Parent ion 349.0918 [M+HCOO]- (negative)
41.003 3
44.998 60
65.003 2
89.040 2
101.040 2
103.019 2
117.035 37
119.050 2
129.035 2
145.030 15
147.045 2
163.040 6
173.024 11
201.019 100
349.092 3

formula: C16H16O6
precursor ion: C17H17O8-
fragments: 201.019 C11H5O4-, 173.024 C10H5O3-, 41.003 C2HO-
class: Phenylpropanoids and polyketides > Coumarins and derivatives
np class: Shikimates and Phenylpropanoids > Coumarins
smiles: CC(C)(O)C(O)COc1c2ccoc2cc2oc(=O)ccc12
name: Oxypeucedanin
reported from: Prangos pabularia, Prangos latiloba and 12 more
instrument: Orbitrap ID-X, MSn scans merged into one pseudo-MS2
collision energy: stepped or merged NCE 15/20/40/60
